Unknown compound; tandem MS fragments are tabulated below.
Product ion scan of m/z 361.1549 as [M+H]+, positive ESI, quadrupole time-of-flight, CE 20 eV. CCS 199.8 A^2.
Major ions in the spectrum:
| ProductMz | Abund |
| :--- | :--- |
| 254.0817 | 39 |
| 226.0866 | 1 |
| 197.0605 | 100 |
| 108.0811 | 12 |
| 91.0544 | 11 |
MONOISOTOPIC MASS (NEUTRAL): 360.1474
What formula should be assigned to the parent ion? C22H21N2O3+
Exercise: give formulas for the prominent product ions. 254.0817 C15H12NO3+, 197.0605 C13H9O2+, 108.0811 C7H10N+
Which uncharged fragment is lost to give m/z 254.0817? C7H9N
Determine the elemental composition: C22H20N2O3
Identify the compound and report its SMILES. O=C(CNC(=O)c1ccc(Oc2ccccc2)cc1)NCc1ccccc1
